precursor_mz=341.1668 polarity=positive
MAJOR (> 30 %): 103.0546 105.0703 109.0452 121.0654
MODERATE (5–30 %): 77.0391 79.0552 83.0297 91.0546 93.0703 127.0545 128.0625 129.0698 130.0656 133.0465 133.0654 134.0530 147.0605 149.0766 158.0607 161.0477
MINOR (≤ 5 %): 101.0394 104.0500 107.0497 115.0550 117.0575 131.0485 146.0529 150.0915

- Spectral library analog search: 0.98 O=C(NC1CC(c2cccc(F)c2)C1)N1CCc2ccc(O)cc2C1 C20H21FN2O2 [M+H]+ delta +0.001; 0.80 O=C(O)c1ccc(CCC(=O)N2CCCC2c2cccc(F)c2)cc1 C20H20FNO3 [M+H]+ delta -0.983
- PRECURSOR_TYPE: [M+H]+
- Neutral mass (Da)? 340.1587
- Composition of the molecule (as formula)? C20H21FN2O2
- Exercise: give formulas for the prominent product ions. 109.0452 C7H6F+; 105.0703 C8H9+; 103.0546 C8H7+
- Which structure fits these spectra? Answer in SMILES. O=C(NC1CC(c2ccccc2F)C1)N1CCc2ccc(O)cc2C1
- Which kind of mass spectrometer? Bruker timsTOF Pro 2
- Which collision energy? 60 eV
- Collision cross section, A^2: 190.5
